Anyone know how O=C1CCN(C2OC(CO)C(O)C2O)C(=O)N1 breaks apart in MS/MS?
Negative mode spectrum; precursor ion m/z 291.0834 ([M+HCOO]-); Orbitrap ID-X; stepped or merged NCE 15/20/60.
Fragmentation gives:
Big peaks (> 30 %): [245.0771]
Mid-size peaks (5–30 %): [41.9982 44.9978 84.0088 155.0461 174.0405]
Small peaks (≤ 5 %): [59.0134 112.0401 113.0354 129.0192]
